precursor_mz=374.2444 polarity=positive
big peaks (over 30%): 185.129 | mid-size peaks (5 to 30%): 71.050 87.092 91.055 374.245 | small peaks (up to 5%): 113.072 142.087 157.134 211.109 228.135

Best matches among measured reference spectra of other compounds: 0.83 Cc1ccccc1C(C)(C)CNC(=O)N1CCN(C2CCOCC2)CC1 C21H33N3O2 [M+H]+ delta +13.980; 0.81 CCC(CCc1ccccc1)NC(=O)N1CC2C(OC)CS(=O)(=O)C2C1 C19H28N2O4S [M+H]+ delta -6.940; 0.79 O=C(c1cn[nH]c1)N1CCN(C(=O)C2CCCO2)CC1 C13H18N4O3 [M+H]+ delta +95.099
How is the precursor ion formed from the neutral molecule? [M+H]+
Formula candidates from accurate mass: C21H31N3O3 (+1.6 ppm), C11H32FN9O2S (-3.3 ppm), C17H35F3NO2P (+3.7 ppm), C16H31F4N3O2 (+5.0 ppm), C16H29F2N7O (-8.1 ppm); 29 CHNOPSFCl formulas within 10 ppm
Composition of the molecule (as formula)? C21H31N3O3
Functional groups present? amide, urea, benzene ring, piperazine
SMILES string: c1cccc(CC(CCC)NC(=O)N2CCN(C(=O)C3CCCO3)CC2)c1
Instrument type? Bruker timsTOF Pro 2
Collision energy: 20/40/60 eV combined
Collision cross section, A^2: 189.1
